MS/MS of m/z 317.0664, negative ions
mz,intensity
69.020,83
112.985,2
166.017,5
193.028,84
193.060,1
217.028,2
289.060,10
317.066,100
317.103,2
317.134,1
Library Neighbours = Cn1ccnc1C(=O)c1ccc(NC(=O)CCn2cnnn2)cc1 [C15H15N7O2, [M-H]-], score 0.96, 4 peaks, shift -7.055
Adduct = [M-H]-
Candidate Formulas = C12H19ClN4S2 (-0.9 ppm), C12H11ClN8O (-2.4 ppm), C10H23O5PS2 (+3.8 ppm); 42 CHNOPSFCl formulas within 5 ppm
Formula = C12H11ClN8O
Smiles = O=C(CCn1cnnn1)Nc1cc(Cl)ccc1-n1cncn1
Instrument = Orbitrap ID-X
Collision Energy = NCE 20%
